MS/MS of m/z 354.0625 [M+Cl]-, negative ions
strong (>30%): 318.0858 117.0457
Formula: C16H12F3N3O
Rdbe: 11
Name: N-{[3-(TRIFLUOROMETHYL)PHENYL]METHYL}-1H-PYRROLO[2,3-B]PYRIDINE-3-CARBOXAMIDE
Smiles: O=C(NCc1cccc(C(F)(F)F)c1)c1c[nH]c2ncccc12
Instrument: Orbitrap ID-X, MSn scans merged into one pseudo-MS2
Collision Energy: merged NCE 15/20/40/60
